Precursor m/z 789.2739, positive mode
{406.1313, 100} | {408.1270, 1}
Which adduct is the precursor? [2M+Na]+. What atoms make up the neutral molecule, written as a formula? C19H21N5O2S. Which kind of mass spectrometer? Bruker timsTOF Pro 2. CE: 40 eV. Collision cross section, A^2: 273.5.
